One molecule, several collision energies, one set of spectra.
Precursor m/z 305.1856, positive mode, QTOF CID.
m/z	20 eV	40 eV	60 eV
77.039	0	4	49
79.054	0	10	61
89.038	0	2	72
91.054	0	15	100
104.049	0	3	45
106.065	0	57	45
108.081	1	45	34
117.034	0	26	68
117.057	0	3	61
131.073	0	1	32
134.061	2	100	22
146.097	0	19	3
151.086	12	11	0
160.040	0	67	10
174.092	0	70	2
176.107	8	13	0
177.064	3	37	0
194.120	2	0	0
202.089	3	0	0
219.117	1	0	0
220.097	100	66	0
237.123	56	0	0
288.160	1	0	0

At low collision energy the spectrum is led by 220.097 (C12H14NO3+); at high energy, 91.054 (C7H7+) takes over.
Q: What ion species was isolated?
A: [M+H]+
Q: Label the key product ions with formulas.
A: 237.123 C12H17N2O3+; 220.097 C12H14NO3+; 177.064 C9H9N2O2+; 176.107 C11H14NO+; 174.092 C11H12NO+; 160.040 C9H6NO2+; 151.086 C8H11N2O+; 146.097 C10H12N+
Q: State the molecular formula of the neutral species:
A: C17H24N2O3
Q: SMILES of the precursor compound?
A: CCC(OC1CCCC1)C(=O)Nc1cc(C(N)=O)ccc1C
Q: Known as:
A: 3-[2-(cyclopentyloxy)butanamido]-4-methylbenzamide
